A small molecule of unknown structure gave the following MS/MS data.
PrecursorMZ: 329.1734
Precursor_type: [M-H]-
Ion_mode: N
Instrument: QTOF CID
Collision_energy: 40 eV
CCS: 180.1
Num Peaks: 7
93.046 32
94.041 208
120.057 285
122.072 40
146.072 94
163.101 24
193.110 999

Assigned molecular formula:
C16H22N6O2
Canonical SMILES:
Cc1nn(C)cc1CC(=O)NC1CCOCC1Nc1ccncn1
